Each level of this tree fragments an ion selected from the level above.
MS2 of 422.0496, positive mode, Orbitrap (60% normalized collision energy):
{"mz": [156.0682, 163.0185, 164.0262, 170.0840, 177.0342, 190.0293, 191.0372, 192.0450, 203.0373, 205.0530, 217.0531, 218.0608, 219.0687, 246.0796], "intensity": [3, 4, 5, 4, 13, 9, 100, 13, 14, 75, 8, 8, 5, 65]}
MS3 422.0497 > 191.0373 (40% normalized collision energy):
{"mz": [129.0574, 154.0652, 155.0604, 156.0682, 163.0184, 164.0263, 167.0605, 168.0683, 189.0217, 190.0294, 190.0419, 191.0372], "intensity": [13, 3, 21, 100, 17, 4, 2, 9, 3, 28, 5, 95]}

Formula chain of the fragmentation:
C19H18Cl2N3O2S+ -(C9H10ClNO2S)-> C10H8ClN2+
{"adduct": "[M+H]+", "formula": "C19H17Cl2N3O2S", "smiles": "O=S(=O)(c1ccc(Cl)cc1)N1CCN(c2ccnc3cc(Cl)ccc23)CC1"}
